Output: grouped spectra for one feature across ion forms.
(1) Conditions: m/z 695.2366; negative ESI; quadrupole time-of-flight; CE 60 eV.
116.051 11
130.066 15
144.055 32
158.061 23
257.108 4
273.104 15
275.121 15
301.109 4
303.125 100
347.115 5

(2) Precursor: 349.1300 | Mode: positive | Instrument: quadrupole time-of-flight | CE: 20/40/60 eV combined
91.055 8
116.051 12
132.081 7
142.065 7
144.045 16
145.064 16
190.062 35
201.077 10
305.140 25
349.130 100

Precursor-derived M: 348.1219 from 695.2366 as [2M-H]-; 348.1227 from 349.1300 as [M+H]+.
formula	C19H16N4O3
fragments	from the [2M-H]- precursor, 303.125 C18H15N4O-, 158.061 C10H8NO-, 144.055 C8H6N3-, 130.066 C9H8N-, 116.051 C8H6N-
smiles	O=C(O)C1Cc2ccccc2CN1C(=O)c1ccc(-n2ccnn2)cc1
